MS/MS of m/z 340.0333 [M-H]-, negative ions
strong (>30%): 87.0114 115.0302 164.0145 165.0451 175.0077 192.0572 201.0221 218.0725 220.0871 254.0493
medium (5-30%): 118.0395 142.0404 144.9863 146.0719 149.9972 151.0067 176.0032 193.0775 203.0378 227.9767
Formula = C14H13ClFN3O2S
Fragments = 146.0719 C8H8N3-; 115.0302 C7H3N2-; 87.0114 C6HN-
Groups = sulfonamide, benzene ring, aryl fluoride, aryl chloride
Smiles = O=S(=O)(Nc1cnc2c(n1)CCCC2)c1c(F)cccc1Cl
Instrument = Bruker timsTOF Pro 2
Collision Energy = 60 eV
Ccs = 171.2
